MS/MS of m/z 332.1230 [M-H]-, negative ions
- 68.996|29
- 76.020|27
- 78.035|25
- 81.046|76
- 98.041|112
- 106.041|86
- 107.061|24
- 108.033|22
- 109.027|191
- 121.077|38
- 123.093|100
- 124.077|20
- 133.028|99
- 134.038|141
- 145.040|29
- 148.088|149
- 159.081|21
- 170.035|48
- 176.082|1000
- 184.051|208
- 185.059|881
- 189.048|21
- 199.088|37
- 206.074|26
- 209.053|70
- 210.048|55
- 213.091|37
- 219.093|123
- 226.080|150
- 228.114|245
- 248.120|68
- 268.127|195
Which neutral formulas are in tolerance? C14H18F3N3O3 (+0.8 ppm), C20H19N3S (+0.9 ppm), C13H23ClF3NO3 (-4.7 ppm); 52 CHNOPSFCl formulas within 10 ppm. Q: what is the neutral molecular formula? C14H18F3N3O3. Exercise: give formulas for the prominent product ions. 268.127 C13H16F2N3O-; 228.114 C13H14N3O-; 226.080 C10H10F2N3O-; 176.082 C9H10N3O-; 148.088 C8H10N3-; 133.028 C6H4F3-; 123.093 C7H11N2-; 109.027 C4H4F3-. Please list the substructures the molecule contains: carboxylic acid, amide, pyrrolidine, pyrazole, trifluoromethyl. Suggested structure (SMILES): Cc1c(C(=O)N2CCC(C(=O)O)(C(F)(F)F)C2)cnn1C(C)C. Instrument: Bruker timsTOF Pro 2. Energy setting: 40 eV. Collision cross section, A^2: 174.8.
